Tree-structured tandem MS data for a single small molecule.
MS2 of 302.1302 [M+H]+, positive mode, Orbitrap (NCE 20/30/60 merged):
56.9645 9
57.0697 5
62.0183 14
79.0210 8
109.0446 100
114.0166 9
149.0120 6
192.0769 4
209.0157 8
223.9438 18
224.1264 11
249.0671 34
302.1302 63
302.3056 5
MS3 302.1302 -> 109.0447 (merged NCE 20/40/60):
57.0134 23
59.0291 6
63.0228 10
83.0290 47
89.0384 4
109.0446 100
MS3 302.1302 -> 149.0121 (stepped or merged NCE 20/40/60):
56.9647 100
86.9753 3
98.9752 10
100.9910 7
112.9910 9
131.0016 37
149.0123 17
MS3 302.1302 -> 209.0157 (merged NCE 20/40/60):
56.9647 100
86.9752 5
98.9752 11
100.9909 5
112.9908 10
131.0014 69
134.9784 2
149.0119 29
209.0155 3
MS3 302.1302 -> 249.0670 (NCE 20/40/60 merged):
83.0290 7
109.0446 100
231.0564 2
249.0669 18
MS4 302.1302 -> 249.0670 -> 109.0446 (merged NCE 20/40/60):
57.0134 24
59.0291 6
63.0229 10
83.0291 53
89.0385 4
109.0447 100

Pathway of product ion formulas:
C16H17FN3O2+ -(C9H11N3O2)-> C7H6F+
C16H17FN3O2+ -(CH8FN)-> C15H9N2O2+
formula: C16H16FN3O2
smiles: O=C(c1ccc(=O)n(Cc2cccc(F)c2)n1)N1CCCC1
